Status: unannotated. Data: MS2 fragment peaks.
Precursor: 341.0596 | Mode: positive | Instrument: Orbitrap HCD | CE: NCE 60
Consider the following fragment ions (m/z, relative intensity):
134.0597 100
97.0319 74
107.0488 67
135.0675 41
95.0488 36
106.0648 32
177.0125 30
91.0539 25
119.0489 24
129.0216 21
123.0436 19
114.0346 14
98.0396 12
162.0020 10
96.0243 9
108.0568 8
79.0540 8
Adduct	[M+H]+
Precursor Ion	C14H14FN2O5S+
Diagnostic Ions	107.0488 = hydroxybenzyl; 91.0539 = benzyl/tropylium
Formula	C14H13FN2O5S
Smiles	O=C(O)C(Cc1ccc(O)cc1)NS(=O)(=O)c1cncc(F)c1
